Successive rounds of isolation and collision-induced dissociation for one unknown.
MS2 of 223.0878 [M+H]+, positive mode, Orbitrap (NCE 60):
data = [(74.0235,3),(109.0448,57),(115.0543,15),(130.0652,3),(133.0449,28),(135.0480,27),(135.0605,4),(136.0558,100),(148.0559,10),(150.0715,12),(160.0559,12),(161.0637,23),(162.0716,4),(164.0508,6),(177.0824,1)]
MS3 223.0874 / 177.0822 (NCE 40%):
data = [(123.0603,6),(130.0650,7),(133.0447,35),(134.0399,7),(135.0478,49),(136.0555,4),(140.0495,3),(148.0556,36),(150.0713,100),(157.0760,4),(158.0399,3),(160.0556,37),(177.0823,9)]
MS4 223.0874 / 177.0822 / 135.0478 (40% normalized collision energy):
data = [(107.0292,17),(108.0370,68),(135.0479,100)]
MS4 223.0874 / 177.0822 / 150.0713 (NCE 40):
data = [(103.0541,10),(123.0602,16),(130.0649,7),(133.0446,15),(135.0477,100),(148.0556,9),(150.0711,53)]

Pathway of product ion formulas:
C11H12FN2O2+, minus CH2O2 gives C10H10FN2+, minus C2H4N gives C8H6FN+
C11H12FN2O2+, minus CH2O2 gives C10H10FN2+, minus CHN gives C9H9FN+
Formula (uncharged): C11H11FN2O2. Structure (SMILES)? NC(Cc1c[nH]c2cc(F)ccc12)C(=O)O. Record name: 6-Fluoro-DL-tryptophan.
